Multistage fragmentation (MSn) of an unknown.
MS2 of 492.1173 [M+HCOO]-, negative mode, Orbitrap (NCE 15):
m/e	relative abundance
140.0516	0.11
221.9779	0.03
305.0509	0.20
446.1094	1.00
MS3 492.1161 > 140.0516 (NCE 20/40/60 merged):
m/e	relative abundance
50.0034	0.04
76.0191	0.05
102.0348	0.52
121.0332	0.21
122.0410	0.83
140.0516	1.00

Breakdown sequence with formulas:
C23H24ClFN3O4S- -(C16H17ClN2O3S)-> C7H7FNO-
Formula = C22H23ClFN3O2S
Smiles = CC(C)(C)c1nc(-c2cccc(Cl)c2)c(CNC(=O)Nc2ccc(CO)c(F)c2)s1
